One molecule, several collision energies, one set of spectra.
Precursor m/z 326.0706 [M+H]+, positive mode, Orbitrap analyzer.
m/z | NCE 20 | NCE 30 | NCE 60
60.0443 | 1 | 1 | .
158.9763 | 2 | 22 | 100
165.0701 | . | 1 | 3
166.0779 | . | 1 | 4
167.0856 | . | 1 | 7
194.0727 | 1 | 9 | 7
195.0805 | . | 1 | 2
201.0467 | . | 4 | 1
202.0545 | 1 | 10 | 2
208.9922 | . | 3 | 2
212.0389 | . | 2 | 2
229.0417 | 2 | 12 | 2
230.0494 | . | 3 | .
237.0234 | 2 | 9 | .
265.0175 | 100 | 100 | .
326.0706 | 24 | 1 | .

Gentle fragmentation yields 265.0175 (C14H11Cl2O+) as the main ion, while stronger fragmentation makes 158.9763 (C7H5Cl2+) the main ion.
Exercise: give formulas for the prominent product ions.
265.0175 C14H11Cl2O+, 229.0417 C14H10ClO+, 158.9763 C7H5Cl2+
Formula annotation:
C16H17Cl2NO2
Write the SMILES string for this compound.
OCCNCc1cccc(OCc2ccc(Cl)cc2Cl)c1
Which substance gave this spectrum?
2-({3-[(2,4-dichlorobenzyl)oxy]benzyl}amino)ethanol
